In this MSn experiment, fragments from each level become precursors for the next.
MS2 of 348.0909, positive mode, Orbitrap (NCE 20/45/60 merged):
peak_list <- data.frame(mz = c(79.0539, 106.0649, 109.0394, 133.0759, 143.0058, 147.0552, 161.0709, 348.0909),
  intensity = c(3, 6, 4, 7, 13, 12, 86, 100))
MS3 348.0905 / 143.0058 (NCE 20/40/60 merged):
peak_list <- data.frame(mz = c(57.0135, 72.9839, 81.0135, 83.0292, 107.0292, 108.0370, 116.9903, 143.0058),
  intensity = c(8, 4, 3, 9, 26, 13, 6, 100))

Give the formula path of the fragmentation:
C17H16ClFN3O2+, minus C10H11N3O2 gives C7H5ClF+
{"adduct": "[M+H]+", "formula": "C17H15ClFN3O2", "smiles": "Cn1nccc1-c1ccc(CNC(=O)Cc2c(F)cccc2Cl)o1"}
